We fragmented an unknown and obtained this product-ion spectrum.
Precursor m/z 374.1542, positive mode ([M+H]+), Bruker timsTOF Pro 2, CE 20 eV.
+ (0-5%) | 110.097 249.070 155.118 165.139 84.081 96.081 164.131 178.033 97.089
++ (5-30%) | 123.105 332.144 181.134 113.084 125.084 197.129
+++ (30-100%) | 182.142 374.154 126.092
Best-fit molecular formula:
C19H23N3O3S
Which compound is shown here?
N-cyclopropyl-N-{[1-(isoquinoline-5-sulfonyl)pyrrolidin-2-yl]methyl}acetamide
Give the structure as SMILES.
CC(=O)N(CC1CCCN1S(=O)(=O)c1cccc2cnccc12)C1CC1
